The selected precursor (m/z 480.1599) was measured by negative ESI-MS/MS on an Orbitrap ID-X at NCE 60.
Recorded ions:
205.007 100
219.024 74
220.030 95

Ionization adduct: [M+HCOO]-. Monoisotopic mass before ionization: 435.1617. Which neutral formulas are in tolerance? C24H25N3O3S (+0.1 ppm), C14H23F2N9O3S (+1.0 ppm), C19H28F2NO6P (-1.2 ppm); 91 CHNOPSFCl formulas within 5 ppm. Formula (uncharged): C24H25N3O3S. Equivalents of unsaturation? 14. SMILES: CCN(Cc1ccccc1)C(=O)Cc1csc2nc(-c3ccc(OC)c(OC)c3)cn12. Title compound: N-benzyl-2-[6-(3,4-dimethoxyphenyl)imidazo[2,1-b][1,3]thiazol-3-yl]-N-ethylacetamide.
